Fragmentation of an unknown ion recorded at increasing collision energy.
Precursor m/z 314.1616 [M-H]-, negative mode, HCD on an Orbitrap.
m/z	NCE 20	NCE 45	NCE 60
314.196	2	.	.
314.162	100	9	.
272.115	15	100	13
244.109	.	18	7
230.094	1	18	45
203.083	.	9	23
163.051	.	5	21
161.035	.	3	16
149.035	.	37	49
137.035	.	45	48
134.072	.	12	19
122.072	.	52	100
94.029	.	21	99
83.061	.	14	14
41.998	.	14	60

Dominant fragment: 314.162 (C16H20N5O2-) at low energy, 122.072 (C6H8N3-) at high energy.
Question: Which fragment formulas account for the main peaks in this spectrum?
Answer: 272.115 C13H14N5O2-; 203.083 C11H11N2O2-; 163.051 C8H7N2O2-; 161.035 C8H5N2O2-; 149.035 C7H5N2O2-; 137.035 C6H5N2O2-; 134.072 C7H8N3-; 122.072 C6H8N3-
Question: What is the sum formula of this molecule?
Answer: C16H21N5O2
Question: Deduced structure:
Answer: n1ncn(C(C)C)c1C1CCN(C(=O)c2cncc(O)c2)CC1
